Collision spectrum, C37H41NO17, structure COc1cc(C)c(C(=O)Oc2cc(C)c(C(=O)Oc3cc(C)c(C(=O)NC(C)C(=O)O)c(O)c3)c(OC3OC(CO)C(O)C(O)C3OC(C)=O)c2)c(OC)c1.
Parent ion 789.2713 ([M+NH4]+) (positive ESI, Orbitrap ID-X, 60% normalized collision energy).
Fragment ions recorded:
69.033 8 C4H5O+
81.033 3 C5H5O+
85.028 7 C4H5O2+
97.028 8 C5H5O2+
109.028 11 C6H5O2+
121.064 2 C8H9O+
127.039 4 C6H7O3+
136.052 5 C8H8O2+
145.049 2 C6H9O4+
151.039 5 C8H7O3+
164.047 2 C9H8O3+
179.071 100 C10H11O3+
